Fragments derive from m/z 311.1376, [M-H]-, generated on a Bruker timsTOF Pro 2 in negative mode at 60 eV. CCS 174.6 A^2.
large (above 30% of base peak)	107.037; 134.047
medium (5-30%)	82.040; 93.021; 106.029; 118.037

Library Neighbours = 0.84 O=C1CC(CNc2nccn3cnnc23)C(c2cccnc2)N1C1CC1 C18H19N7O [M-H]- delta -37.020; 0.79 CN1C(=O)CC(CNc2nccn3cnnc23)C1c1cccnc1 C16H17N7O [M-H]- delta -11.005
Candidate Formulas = C14H16N8O (+0.5 ppm), C13H21ClN6O (-5.3 ppm), C14H24F3O2P (-5.5 ppm), C16H22F2N2S (-7.4 ppm), C15H27Cl2FO (+8.3 ppm); 35 CHNOPSFCl formulas within 10 ppm
Formula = C14H16N8O
Precursor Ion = C14H15N8O-
Groups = lactam, pyrazole
Smiles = CN1C(=O)CC(Nc2nccn3cnnc23)C1c1ccnn1C
